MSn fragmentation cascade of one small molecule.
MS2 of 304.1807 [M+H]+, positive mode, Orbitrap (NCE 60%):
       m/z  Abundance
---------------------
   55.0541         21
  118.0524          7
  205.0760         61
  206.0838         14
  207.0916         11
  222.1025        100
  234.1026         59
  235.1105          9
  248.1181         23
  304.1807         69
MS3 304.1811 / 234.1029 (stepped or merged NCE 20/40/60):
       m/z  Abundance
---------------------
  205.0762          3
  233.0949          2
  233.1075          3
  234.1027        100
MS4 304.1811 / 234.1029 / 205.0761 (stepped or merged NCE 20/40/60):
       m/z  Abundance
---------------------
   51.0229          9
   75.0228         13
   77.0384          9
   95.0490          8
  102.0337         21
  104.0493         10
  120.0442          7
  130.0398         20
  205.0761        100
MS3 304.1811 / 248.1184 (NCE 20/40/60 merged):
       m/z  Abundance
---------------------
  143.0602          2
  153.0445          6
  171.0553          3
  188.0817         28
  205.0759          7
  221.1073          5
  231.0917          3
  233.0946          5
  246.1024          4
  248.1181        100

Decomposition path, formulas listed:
C20H22N3+, minus C5H10 gives C15H12N3+, minus CH3N gives C14H9N2+
C20H22N3+, minus C4H8 gives C16H14N3+
Q: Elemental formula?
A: C20H21N3
Q: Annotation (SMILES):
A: CC1CCCCN1c1nc(-c2ccccc2)nc2ccccc12
